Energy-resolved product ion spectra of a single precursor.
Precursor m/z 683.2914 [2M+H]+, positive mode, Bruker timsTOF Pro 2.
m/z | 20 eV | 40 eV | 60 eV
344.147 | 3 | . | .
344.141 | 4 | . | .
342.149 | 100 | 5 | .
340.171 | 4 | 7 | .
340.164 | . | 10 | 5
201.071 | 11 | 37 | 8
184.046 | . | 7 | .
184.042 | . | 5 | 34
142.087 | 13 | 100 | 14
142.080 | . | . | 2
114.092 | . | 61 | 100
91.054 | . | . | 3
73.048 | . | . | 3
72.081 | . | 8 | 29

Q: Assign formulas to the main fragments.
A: 184.042 C8H10NO2S+; 142.087 C7H12NO2+; 114.092 C6H12NO+; 72.081 C4H10N+
Q: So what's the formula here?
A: C15H23N3O4S
Q: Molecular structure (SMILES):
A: CNS(=O)(=O)c1cccc(CNC(=O)C(NC(C)=O)C(C)C)c1
